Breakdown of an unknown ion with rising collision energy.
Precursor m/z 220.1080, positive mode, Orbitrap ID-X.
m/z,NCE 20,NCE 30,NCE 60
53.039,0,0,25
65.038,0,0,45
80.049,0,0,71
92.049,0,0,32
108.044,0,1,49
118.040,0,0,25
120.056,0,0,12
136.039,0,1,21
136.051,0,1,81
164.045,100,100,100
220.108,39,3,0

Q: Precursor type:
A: [M+H]+
Q: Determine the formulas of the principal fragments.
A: 164.045 C7H6N3O2+; 136.051 C6H6N3O+; 120.056 C6H6N3+; 118.040 C6H4N3+
Q: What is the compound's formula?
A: C11H13N3O2
Q: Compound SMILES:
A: CCC(C)n1ncc2cc(C(=O)O)cnc21
